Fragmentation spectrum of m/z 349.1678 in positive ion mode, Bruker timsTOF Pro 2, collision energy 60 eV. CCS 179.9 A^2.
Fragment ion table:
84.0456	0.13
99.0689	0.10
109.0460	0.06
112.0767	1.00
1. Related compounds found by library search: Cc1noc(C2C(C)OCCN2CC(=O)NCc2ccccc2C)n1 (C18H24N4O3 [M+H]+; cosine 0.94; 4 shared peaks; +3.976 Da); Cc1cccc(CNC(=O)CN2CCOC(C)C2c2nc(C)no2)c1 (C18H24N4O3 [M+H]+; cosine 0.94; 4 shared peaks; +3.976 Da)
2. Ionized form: [M+H]+
3. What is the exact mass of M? 348.1598
4. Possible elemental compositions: C17H21FN4O3 (+2.2 ppm), C18H30Cl2O2 (-5.1 ppm), C16H25FO7 (+6.0 ppm); 59 CHNOPSFCl formulas within 10 ppm
5. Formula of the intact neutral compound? C17H21FN4O3
6. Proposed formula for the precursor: C17H22FN4O3+
7. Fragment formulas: 112.0767 C6H10NO+, 109.0460 C7H6F+, 84.0456 C4H6NO+
8. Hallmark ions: 109.0460 = fluorobenzyl
9. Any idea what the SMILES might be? Cc1noc(C2C(C)OCCN2CC(=O)NCc2ccccc2F)n1
